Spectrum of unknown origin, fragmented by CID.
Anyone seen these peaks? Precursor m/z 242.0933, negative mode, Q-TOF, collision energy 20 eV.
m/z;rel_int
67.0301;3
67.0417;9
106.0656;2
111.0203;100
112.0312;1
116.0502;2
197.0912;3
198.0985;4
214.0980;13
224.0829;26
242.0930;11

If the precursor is [M-H]-, then M = 242.0933 + 1.0073 = 243.1006 Da.
Of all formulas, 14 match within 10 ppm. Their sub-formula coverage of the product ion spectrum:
C13H13N3O2 -0.8 ppm, 95%
C5H15ClFN7O -2.0 ppm, 94%
C8H13F4N3O +4.5 ppm, 33%
C10H14FN3O3 -5.5 ppm, 97%
Tie-break: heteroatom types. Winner C13H13N3O2 (-0.8 ppm, RDBE 9); runner-up C10H14FN3O3 needs more element kinds.
What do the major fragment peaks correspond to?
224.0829 C13H10N3O-, loss of water (H2O)
214.0980 C12H12N3O-, loss of carbon monoxide (CO)
67.0417 C4H5N-, loss of C9H7N2O2
67.0301 C3H3N2-, loss of C10H9NO2
Everything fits 1-(1H-pyrazole-3-carbonyl)-1,2,3,4-tetrahydroquinolin-3-ol, C13H13N3O2, SMILES O=C(c1cc[nH]n1)N1CC(O)Cc2ccccc21.
